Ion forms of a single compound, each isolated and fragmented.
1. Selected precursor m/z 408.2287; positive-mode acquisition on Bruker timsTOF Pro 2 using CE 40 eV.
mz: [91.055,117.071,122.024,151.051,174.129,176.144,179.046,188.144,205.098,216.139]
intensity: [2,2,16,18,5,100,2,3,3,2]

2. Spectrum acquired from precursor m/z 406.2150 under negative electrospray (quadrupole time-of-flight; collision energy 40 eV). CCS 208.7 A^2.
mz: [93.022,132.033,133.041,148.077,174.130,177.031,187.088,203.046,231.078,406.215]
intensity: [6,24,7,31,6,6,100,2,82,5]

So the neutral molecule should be 407.2214 from 408.2287 as [M+H]+; 407.2223 from 406.2150 as [M-H]-.
Formula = C24H29N3O3
Fragments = from the [M+H]+ precursor, 176.144 C12H18N+; 174.129 C12H16N+; 151.051 C7H7N2O2+; 122.024 C6H4NO2+
Smiles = O=C(NCC(=O)N1CCC(Cc2ccccc2)CC1)c1ccnc(OC2CCC2)c1
Name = N-[2-(4-benzylpiperidin-1-yl)-2-oxoethyl]-2-cyclobutoxypyridine-4-carboxamide
